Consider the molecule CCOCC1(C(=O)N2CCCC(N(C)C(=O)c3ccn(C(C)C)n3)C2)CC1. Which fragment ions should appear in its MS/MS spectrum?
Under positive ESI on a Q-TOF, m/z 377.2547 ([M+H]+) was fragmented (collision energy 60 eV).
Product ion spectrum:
**+ [up to 5%]** 77.0389, 84.0804, 91.0544, 118.0638, 120.0805, 136.1118
**++ [5 to 30%]** 81.0339, 93.0700, 99.0439, 105.0705, 108.0556, 110.0604, 137.0715
**+++ [over 30%]** 83.0492, 95.0243
CCS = 191.8
